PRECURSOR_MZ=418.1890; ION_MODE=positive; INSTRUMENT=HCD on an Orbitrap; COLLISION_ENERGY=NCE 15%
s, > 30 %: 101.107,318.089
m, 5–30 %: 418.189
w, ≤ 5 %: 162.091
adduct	[M+H]+
formula	C22H28ClN3O3
precursor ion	C22H29ClN3O3+
fragments	318.089 C17H17ClNO3+; 101.107 C5H13N2+
smiles	COc1ccc(C(CNC(=O)COc2ccc(Cl)cc2)N2CCN(C)CC2)cc1
